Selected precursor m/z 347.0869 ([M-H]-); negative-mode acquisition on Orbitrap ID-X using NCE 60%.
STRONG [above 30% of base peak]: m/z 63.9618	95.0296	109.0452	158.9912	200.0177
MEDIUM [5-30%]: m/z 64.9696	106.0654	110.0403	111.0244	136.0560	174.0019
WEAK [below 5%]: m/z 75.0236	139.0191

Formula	C17H17FN2O3S
Fragments	139.0191 C10H3O-; 95.0296 C6H4F-; 75.0236 C6H3-; 64.9696 HO2S-; 63.9618 O2S-
Rdbe	10
Name	3-FLUORO-N-[1-(4-METHYLPHENYL)-2-OXOPYRROLIDIN-3-YL]BENZENE-1-SULFONAMIDE
Smiles	Cc1ccc(N2CCC(NS(=O)(=O)c3cccc(F)c3)C2=O)cc1
